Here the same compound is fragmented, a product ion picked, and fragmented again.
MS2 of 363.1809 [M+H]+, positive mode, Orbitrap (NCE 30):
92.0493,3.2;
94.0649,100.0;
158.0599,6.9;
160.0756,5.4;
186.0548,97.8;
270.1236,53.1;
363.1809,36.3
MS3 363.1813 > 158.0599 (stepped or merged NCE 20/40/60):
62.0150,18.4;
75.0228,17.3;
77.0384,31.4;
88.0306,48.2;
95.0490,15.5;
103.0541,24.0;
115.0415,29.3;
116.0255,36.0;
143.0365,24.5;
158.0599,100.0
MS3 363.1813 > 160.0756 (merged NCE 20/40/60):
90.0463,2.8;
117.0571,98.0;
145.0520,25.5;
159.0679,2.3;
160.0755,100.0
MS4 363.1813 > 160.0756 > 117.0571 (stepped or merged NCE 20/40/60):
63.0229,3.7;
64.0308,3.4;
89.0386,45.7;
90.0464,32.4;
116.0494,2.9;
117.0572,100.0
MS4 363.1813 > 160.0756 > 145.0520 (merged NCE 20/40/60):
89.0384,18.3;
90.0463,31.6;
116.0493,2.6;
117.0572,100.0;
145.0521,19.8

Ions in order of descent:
C21H23N4O2+ -(C11H15N3O)-> C10H8NO+
C21H23N4O2+ -(C11H13N3O)-> C10H10NO+ -(C2H3O)-> C8H7N+
C21H23N4O2+ -(C11H13N3O)-> C10H10NO+ -(CH3)-> C9H7NO+
formula: C21H22N4O2
smiles: COc1ccc2nccc(C(=O)N3CCN(Cc4cccnc4)CC3)c2c1
